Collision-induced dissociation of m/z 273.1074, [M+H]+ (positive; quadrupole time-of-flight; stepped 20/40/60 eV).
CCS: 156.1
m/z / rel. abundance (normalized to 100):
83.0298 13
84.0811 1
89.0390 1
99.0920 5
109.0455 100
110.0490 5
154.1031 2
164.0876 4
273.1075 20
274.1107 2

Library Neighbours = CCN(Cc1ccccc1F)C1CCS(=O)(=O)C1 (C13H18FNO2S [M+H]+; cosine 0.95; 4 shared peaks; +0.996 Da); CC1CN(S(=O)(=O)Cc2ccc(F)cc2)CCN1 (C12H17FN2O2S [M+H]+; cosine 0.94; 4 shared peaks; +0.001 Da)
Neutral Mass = 272.0995
Candidate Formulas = C20H13F (0.0 ppm), C12H17FN2O2S (+2.4 ppm), C7H12F4N6O (-2.8 ppm), C17H14F2O (-4.2 ppm), C11H22ClFO2S (-4.3 ppm); 28 CHNOPSFCl formulas within 10 ppm
Formula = C12H17FN2O2S
Precursor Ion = C12H18FN2O2S+
Diagnostic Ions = 109.0455 = fluorobenzyl
Rdbe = 5
Smiles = CN(C)C1CN(S(=O)(=O)Cc2cccc(F)c2)C1
